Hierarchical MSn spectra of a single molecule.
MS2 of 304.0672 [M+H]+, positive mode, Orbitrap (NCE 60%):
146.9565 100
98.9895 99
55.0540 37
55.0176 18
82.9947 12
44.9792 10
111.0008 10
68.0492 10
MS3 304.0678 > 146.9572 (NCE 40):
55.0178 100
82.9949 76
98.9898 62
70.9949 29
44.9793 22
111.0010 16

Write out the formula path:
C12H18NO4S2+ -(C8H15NO2)-> C4H3O2S2+
Question: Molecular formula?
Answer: C12H17NO4S2
Question: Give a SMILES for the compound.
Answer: CC(C)C1(C(=O)O)CCN(S(=O)(=O)c2cccs2)C1
